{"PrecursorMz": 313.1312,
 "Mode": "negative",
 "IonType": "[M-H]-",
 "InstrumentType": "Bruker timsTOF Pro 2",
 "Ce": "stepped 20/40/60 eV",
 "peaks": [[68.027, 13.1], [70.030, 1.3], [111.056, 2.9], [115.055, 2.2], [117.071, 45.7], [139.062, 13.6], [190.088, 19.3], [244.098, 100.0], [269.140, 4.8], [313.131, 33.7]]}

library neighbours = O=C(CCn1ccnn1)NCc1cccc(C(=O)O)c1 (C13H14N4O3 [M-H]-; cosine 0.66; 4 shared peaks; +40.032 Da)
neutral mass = 314.1379
candidate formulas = C16H18N4O3 (+1.9 ppm), C13H22ClF3N2O (+3.8 ppm), C9H23N4O6P (+9.4 ppm), C11H16F2N8O (-9.7 ppm); 41 CHNOPSFCl formulas within 10 ppm
formula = C16H18N4O3
precursor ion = C16H17N4O3-
fragments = 269.140 C15H17N4O-, 244.098 C14H14NO3-, 190.088 C11H12NO2-, 139.062 C5H7N4O-, 117.071 C9H9-, 68.027 C2H2N3-
smiles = O=C(O)C1CN(C(=O)CCn2ccnn2)CC1c1ccccc1
